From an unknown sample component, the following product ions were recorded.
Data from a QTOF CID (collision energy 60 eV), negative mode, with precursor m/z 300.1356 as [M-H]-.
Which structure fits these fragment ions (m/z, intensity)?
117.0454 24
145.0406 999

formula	C16H19N3O3
smiles	O=C(NCC1(O)CCCCC1)c1nc2ccccc2c(=O)[nH]1
